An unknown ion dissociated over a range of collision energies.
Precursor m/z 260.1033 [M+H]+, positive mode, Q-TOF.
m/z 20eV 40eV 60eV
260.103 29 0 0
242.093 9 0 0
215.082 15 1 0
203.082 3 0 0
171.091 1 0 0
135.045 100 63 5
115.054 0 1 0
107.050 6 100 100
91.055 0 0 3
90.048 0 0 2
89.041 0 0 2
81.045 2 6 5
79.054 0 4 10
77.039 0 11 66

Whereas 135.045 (C8H7O2+) is the most intense fragment under gentle conditions, 107.050 (C7H7O+) prevails under harsh ones.
FORMULA	C13H13N3O3
SMILES	O=C(Cn1cccn1)NCc1ccc(C(=O)O)cc1
NAME	4-{[2-(1H-pyrazol-1-yl)acetamido]methyl}benzoic acid
